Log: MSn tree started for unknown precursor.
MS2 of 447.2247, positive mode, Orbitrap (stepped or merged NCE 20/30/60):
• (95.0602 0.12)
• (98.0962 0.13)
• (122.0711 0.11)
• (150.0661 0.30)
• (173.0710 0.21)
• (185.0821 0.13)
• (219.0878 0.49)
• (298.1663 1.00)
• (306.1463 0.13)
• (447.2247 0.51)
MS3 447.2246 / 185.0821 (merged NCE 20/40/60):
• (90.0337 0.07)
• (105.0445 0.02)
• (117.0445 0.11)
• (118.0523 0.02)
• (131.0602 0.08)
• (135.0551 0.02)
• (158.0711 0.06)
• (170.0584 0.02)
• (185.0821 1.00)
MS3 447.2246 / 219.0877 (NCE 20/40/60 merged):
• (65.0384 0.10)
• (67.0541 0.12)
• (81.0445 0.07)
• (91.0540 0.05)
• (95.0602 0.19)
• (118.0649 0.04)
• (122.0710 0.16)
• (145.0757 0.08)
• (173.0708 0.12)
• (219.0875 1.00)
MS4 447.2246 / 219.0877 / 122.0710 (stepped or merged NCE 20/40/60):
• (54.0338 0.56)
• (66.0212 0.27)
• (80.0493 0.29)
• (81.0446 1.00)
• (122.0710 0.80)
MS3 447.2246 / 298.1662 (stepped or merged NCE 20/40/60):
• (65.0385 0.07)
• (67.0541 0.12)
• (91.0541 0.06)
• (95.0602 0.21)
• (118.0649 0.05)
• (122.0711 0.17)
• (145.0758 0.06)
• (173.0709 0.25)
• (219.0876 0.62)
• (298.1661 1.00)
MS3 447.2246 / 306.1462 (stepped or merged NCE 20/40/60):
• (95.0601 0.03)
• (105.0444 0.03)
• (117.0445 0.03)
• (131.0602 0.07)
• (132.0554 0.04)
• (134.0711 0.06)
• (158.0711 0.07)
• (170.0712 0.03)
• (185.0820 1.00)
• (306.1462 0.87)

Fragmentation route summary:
C23H27N8O2+, minus C13H18N4O2 gives C10H9N4+
C23H27N8O2+, minus C7H7N3O gives C16H20N5O+
1. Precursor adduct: [M+H]+
2. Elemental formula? C23H26N8O2
3. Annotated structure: Cc1cn2nc(OCC3CCN(C(=O)c4ccc(-n5nc(C)cc5C)nn4)CC3)ccc2n1
